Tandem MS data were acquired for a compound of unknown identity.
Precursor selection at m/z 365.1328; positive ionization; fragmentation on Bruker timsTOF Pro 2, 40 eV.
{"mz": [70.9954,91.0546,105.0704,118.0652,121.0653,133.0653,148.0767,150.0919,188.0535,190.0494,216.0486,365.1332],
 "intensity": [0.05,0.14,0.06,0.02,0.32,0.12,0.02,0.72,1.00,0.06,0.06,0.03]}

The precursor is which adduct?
[M+H]+
State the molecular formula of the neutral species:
C21H20N2O2S
Structure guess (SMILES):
O=C(Cc1csc(Cc2ccccc2)n1)N1CCc2ccc(O)cc2C1
Can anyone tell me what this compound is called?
2-(2-benzyl-1,3-thiazol-4-yl)-1-(7-hydroxy-1,2,3,4-tetrahydroisoquinolin-2-yl)ethan-1-one
